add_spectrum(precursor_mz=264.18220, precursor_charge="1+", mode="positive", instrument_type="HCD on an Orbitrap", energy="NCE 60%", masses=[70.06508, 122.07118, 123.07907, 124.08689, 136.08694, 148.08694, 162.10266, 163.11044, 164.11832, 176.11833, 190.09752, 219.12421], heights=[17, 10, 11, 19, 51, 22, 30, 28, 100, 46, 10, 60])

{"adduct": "[M+H]+", "neutral_mass": "263.1746", "precursor_ion": "C13H22N5O+", "fragments": "219.12421 C11H15N4O+; 176.11833 C10H14N3+; 164.11832 C9H14N3+; 162.10266 C9H12N3+; 136.08694 C7H10N3+", "neutral_losses": "C2H7N (dimethylamine or ethylamine) to 219.12421", "formula": "C13H21N5O", "rdbe": "6", "groups": "urea, piperidine", "smiles": "N1(C(=O)NCC)CCCC(c2nnc3n2CCC3)C1"}
